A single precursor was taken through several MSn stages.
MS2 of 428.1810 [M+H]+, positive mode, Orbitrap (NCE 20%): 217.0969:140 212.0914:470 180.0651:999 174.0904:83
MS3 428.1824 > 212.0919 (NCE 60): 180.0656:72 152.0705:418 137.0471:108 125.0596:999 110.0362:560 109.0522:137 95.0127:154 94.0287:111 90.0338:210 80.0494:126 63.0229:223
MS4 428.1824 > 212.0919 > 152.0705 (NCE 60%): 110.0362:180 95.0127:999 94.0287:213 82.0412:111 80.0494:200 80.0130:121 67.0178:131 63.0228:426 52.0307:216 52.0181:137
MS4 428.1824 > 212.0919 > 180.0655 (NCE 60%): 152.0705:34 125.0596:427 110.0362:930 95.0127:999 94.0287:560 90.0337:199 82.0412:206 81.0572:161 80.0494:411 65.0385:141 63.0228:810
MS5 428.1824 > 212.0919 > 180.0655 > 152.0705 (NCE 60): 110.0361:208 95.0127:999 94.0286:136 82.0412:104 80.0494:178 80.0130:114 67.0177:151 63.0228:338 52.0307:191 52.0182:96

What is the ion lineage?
C22H26N3O6+ -(C12H12N2O2)-> C10H14NO4+ -(C2H4O2)-> C8H10NO2+
C22H26N3O6+ -(C12H12N2O2)-> C10H14NO4+ -(CH4O)-> C9H10NO3+ -(CO)-> C8H10NO2+
- Determine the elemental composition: C22H25N3O6
- Molecule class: Benzoic acids and derivatives
- Canonical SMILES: COC(=O)c1cc(OC)c(OC)cc1NC(=O)NCCc1c[nH]c2ccc(OC)cc12
- Name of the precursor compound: methyl 4,5-dimethoxy-2-({[2-(5-methoxy-1H-indol-3-yl)ethyl]carbamoyl}amino)benzoate
